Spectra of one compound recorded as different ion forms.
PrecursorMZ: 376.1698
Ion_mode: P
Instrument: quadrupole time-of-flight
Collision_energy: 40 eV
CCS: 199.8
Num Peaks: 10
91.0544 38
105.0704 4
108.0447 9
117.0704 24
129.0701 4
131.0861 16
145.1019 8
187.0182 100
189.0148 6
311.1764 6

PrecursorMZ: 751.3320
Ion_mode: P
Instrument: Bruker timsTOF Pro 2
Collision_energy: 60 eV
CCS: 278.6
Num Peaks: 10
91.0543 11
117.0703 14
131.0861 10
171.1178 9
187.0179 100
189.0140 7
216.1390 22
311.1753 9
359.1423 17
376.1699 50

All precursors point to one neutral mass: 375.1625 from 376.1698 as [M+H]+; 375.1624 from 751.3320 as [2M+H]+.
Molecular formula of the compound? C19H25N3O3S
Which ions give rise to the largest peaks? from the [2M+H]+ precursor, 359.1423 C19H23N2O3S+, 216.1390 C14H18NO+, 131.0861 C10H11+, 117.0703 C9H9+, 91.0543 C7H7+
In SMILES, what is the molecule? C1CN(C(=O)c2cc(S(N)(=O)=O)cn2C)CCC1CCc1ccccc1
Which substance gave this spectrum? 1-methyl-5-[4-(2-phenylethyl)piperidine-1-carbonyl]-1H-pyrrole-3-sulfonamide
